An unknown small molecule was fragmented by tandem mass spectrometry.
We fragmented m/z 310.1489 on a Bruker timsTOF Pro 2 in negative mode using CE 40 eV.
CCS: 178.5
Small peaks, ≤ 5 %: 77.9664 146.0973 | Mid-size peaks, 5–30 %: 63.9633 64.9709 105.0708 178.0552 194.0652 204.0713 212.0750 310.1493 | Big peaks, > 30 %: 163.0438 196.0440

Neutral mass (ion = [M-H]-): 310.1489 + 1.0073 = 311.1562 Da.
Q: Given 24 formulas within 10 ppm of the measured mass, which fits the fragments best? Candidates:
C14H19F2N5O +1.3 ppm, 75%
C16H25NO3S +2.1 ppm, 100%
C13H29NO3S2 -8.7 ppm, 65%
Flag: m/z 63.9633 has no C14H19F2N5O-derived formula; C16H25NO3S gives O2S-.
best_formula=C16H25NO3S ppm_error=+2.1 rdbe=5
Main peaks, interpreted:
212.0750 C10H14NO2S-, loss of C6H10O
204.0713 C8H14NO3S-, loss of C8H10
196.0440 C9H10NO2S-, loss of C7H14O
194.0652 C10H12NOS-, loss of C6H12O2
178.0552 C6H12NO3S-, loss of C10H12
163.0438 C6H11O3S-, loss of C10H13N
105.0708 C8H9-, loss of C8H15NO3S
64.9709 HO2S-, loss of C16H23NO
63.9633 O2S-, loss of C16H24NO
Candidate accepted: Cc1cc(C)cc(C(C)NS(=O)(=O)CC2CCOCC2)c1, C16H25NO3S.
